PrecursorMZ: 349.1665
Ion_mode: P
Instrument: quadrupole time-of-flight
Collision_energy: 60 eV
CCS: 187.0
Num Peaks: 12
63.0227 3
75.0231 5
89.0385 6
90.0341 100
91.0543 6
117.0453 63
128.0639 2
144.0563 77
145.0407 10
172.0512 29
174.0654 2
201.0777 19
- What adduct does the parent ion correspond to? [M+H]+
- Composition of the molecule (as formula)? C20H20N4O2
- Compound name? {3-phenyl-1-[3-(1H-1,2,4-triazol-1-yl)benzoyl]pyrrolidin-3-yl}methanol
- Canonical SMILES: O=C(c1cccc(-n2cncn2)c1)N1CCC(CO)(c2ccccc2)C1
